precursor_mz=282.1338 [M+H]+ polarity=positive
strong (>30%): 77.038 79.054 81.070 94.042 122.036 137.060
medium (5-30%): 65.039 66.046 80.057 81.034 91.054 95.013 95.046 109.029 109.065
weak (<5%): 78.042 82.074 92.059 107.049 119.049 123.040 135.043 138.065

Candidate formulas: C14H19NO5 (+0.7 ppm), C11H20FNO6 (-3.4 ppm), C12H16FN5O2 (-8.1 ppm), C13H20N3O2P (-9.9 ppm); 16 CHNOPSFCl formulas within 10 ppm
MolecularFormula: C14H19NO5
Precursor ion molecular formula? C14H20NO5+
Q: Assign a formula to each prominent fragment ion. 137.060 C8H9O2+, 122.036 C7H6O2+, 109.029 C6H5O2+, 94.042 C6H6O+, 81.070 C6H9+, 79.054 C6H7+, 77.038 C6H5+, 66.046 C5H6+
Structure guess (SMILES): O1CCN(C(=O)c2ccoc2C(C)C)CC1CC(=O)O
Name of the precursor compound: 2-{4-[2-(propan-2-yl)furan-3-carbonyl]morpholin-2-yl}acetic acid
Which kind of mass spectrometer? Bruker timsTOF Pro 2
Energy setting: 60 eV
CCS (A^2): 161.4
